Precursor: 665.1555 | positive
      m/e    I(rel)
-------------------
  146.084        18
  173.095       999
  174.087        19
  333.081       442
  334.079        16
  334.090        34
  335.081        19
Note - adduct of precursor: [2M+H]+
Give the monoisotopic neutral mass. 332.0743
Predicted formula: C15H13FN4O2S
Write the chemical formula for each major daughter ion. 333.081 C15H14FN4O2S+
MS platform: Bruker timsTOF Pro 2
Which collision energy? 60 eV
CCS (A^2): 238.4
